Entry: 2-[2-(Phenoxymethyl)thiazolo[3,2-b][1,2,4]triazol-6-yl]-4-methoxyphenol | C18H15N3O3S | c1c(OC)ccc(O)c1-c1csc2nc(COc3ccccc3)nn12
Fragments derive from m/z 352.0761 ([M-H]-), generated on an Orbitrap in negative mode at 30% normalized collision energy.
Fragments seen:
strong (>30%): 93.0341
medium (5-30%): 57.9753 259.0408 337.0511
weak (<5%): 352.0745
